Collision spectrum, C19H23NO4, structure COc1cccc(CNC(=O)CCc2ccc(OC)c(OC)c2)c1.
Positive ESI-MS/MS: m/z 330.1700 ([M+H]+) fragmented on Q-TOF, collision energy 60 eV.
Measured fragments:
65.039: 78, 77.039: 301, 78.046: 251, 80.062: 21, 89.039: 25, 90.046: 57, 91.054: 1000, 105.033: 42
106.041: 165, 107.049: 291, 118.042: 25, 121.065: 777, 135.044: 94, 136.052: 43, 151.076: 314
